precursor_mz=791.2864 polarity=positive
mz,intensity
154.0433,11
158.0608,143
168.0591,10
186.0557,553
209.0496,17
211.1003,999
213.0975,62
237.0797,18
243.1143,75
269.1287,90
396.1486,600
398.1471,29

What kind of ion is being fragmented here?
[2M+H]+
Suggest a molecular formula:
C22H22ClN3O2
Proposed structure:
O=C(Cc1cc2ccccc2c(=O)[nH]1)N1CCCN(c2ccccc2Cl)CC1
Record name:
3-{2-[4-(2-chlorophenyl)-1,4-diazepan-1-yl]-2-oxoethyl}-1,2-dihydroisoquinolin-1-one
Which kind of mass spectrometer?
Bruker timsTOF Pro 2
CE:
60 eV
Collision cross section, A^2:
264.1
